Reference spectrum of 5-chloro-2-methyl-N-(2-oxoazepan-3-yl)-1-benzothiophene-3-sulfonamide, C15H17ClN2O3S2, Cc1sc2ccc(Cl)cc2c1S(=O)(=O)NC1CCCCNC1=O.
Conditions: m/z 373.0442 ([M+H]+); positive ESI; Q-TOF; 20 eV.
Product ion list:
> 191.0490 <100>
> 244.9497 <9>
> 180.9882 <9>
> 373.0451 <3>
> 196.9826 <3>
> 355.0336 <3>
> 163.0543 <2>
